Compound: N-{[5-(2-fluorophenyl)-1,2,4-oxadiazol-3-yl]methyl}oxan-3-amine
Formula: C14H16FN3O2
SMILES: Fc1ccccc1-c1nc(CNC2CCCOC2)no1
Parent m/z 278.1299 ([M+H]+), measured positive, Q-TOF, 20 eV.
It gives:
Tall (30-100%): 114.0917 [C6H12NO+]
Medium (5-30%): 70.0656 [C4H8N+], 85.0653 [C5H9O+], 123.0244, 278.1304 [C14H17FN3O2+]
Short (0-5%): 139.0869
